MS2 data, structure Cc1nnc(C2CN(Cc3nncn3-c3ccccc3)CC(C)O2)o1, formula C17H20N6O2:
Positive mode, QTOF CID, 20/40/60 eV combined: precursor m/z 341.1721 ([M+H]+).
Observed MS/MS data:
- above 30% of base peak: 112.0762 [C6H10NO+]	196.1085 [C9H14N3O2+]	257.1403 [C14H17N4O+]
- 5-30%: 111.0558 [C5H7N2O+]	146.0717 [C8H8N3+]	215.1296 [C12H15N4+]	341.1729 [C17H21N6O2+]
- below 5%: 84.0816 [C5H10N+]	99.0561 [C4H7N2O+]	155.0817 [C7H11N2O2+]
CCS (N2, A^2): 179.9
